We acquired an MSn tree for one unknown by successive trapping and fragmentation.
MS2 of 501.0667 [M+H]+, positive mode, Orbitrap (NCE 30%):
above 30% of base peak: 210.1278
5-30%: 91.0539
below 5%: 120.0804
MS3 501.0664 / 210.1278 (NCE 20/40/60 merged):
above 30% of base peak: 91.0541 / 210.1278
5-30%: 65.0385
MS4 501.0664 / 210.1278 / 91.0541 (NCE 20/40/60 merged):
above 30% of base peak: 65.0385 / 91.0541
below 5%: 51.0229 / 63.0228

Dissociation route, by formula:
C23H22IN2O3+, minus C8H6INO3 gives C15H16N+, minus C8H9N gives C7H7+
formula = C23H21IN2O3
smiles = O=C(O)c1cc(I)ccc1NC(=O)C(Cc1ccccc1)NCc1ccccc1
